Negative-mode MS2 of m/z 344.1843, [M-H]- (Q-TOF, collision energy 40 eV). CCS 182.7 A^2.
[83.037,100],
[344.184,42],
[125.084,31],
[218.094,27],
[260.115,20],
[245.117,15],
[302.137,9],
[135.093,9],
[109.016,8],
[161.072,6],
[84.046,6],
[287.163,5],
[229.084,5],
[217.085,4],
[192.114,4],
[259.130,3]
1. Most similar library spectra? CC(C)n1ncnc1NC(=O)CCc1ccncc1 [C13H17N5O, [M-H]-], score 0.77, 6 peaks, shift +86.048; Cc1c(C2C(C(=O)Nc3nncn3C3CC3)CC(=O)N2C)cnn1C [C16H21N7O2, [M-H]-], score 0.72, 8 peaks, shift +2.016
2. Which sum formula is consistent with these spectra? C16H23N7O2
3. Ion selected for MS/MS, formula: C16H22N7O2-
4. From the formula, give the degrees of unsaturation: 9
5. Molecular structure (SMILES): CC(C)n1ncnc1NC(=O)C1CCC(=O)N(C)C1c1nccn1C
